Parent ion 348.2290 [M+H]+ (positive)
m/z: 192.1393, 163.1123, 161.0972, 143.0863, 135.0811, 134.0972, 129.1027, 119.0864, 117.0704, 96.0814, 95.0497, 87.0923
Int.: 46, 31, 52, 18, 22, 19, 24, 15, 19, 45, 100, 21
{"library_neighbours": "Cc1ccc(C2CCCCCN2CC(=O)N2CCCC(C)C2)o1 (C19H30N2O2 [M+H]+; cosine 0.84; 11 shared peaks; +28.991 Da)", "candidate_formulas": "C19H29N3O3 (+2.4 ppm), C14H30ClN7O (+4.9 ppm), C14H27F2N7O (-8.0 ppm); 19 CHNOPSFCl formulas within 10 ppm", "formula": "C19H29N3O3", "precursor_ion": "C19H30N3O3+", "smiles": "CC(=O)N1CCN(C(=O)CN2CCCCCC2c2ccc(C)o2)CC1", "instrument": "Bruker timsTOF Pro 2", "collision_energy": "40 eV", "ccs": "181.0"}
